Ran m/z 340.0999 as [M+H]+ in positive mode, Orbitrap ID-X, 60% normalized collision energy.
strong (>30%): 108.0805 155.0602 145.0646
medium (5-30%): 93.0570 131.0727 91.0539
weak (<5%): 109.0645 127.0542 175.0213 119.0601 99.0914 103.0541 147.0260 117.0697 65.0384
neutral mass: 339.0929
formula: C19H17NO3S
fragments: 131.0727 C9H9N+; 108.0805 C7H10N+; 93.0570 C6H7N+; 91.0539 C7H7+
smiles: Cc1cccc(NC(=O)CS(=O)(=O)c2ccc3ccccc3c2)c1
